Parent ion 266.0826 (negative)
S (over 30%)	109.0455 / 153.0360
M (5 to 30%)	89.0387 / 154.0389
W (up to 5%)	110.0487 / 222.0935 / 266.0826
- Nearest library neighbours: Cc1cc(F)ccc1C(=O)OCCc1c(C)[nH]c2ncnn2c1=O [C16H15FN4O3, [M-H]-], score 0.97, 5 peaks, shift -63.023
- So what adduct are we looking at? [M-H]-
- Assigned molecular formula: C13H14FNO4
- Can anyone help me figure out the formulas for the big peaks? 109.0455 C7H6F-; 89.0387 C7H5-
- Output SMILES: Cc1ccc(C(=O)N2CCOCC2C(=O)O)cc1F
- Which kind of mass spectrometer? Bruker timsTOF Pro 2
- Energy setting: 20/40/60 eV combined
- Collision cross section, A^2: 173.4
